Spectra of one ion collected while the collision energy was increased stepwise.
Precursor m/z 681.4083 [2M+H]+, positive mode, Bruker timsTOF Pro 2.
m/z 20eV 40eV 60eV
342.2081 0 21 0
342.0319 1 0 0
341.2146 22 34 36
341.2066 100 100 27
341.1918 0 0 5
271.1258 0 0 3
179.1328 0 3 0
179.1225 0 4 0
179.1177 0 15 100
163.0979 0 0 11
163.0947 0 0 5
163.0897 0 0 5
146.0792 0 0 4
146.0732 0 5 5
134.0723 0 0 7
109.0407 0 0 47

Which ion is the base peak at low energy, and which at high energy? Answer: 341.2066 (C18H25N6O+) and 179.1177 (C10H15N2O+), respectively.
Fragments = 341.2066 C18H25N6O+, 179.1177 C10H15N2O+, 163.0979 C8H11N4+, 109.0407 C5H5N2O+
Formula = C18H24N6O
Smiles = CCC(CC)n1ncc(C(=O)NCc2nnc3ccc(C)cn23)c1C
